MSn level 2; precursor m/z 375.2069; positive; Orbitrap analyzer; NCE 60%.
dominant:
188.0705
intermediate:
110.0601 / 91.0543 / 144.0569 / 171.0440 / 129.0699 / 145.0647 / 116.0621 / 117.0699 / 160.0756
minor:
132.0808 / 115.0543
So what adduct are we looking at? [M+H]+. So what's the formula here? C24H26N2O2. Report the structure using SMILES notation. O=C1CCCc2cc(C(=O)N3CC(c4ccccc4)C4CCCC43)ccc2N1.
